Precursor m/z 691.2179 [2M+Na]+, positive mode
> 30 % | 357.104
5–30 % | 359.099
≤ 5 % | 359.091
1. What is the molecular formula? C20H18N2OS
2. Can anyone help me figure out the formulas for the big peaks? 357.104 C20H18N2NaOS+
3. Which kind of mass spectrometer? Bruker timsTOF Pro 2
4. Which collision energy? 20 eV
5. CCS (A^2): 252.4
